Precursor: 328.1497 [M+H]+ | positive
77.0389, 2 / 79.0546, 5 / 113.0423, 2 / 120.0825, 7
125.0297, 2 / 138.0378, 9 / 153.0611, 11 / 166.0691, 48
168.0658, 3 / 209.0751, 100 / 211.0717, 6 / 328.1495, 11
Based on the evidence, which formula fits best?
C15H22FN3O2S
Give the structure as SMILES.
O=C(NCCc1nc2c(s1)CCCC2)N1CCC(F)(CO)C1
Instrument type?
Bruker timsTOF Pro 2
Collision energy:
20/40/60 eV combined
CCS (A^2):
179.7
